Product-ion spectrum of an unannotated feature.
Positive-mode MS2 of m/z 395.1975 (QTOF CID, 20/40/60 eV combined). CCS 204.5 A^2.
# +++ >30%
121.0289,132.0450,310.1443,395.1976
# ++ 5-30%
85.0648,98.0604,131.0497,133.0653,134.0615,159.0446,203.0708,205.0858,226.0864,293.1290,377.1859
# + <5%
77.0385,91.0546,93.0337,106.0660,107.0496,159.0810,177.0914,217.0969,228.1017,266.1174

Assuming [M+H]+, what neutral mass results? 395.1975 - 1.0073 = 394.1902 Da.
We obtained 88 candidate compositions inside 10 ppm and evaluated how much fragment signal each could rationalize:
C20H27FN2O5 -0.4 ppm, 70%
C16H26N8O2S +0.7 ppm, 95%
C23H26N2O4 +2.5 ppm, 97%
C21H28F2N2OS +3.0 ppm, 69%
Selected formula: C23H26N2O4 (error +2.5 ppm, RDBE 12).
Main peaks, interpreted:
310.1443 C19H20NO3+, loss of C4H7NO
226.0864 C14H12NO2+, loss of C9H15NO2
203.0708 C12H11O3+, loss of C11H16N2O
159.0446 C10H7O2+, loss of C13H20N2O2
134.0615 C8H8NO+, loss of C15H19NO3
133.0653 C9H9O+, loss of C14H18N2O3
132.0450 C8H6NO+, loss of C15H21NO3
121.0289 C7H5O2+, loss of C16H22N2O2
85.0648 C5H9O+, loss of C18H18N2O3
The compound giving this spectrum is 4-[(oxolan-2-yl)methoxy]-N-{3-[(2-oxopyrrolidin-1-yl)methyl]phenyl}benzamide, C23H26N2O4, SMILES O=C(Nc1cccc(CN2CCCC2=O)c1)c1ccc(OCC2CCCO2)cc1.
